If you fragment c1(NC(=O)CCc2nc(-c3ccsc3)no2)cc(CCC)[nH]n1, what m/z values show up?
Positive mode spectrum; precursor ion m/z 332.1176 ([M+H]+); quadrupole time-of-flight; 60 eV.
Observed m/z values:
162.1029:100 126.1030:57 84.0561:43 136.0218:30 125.0171:23 133.0634:23 97.0640:16 100.0221:14 110.0062:12 136.0873:11 96.0563:9 134.0061:8 138.1029:8 120.0559:7 98.0063:7 135.9856:6 109.0110:5 110.0353:5 131.0499:5 82.9959:5
CCS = 181.3
